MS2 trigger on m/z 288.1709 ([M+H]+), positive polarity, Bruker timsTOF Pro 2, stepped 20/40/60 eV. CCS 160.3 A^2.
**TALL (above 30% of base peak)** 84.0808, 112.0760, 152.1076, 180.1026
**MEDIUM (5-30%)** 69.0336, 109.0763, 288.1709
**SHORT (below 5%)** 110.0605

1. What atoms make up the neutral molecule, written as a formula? C16H21N3O2
2. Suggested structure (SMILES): C1CCC(C(=O)N(C)c2ccccn2)CN1C(=O)C1CC1
3. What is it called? 1-cyclopropanecarbonyl-N-methyl-N-(pyridin-2-yl)piperidine-3-carboxamide
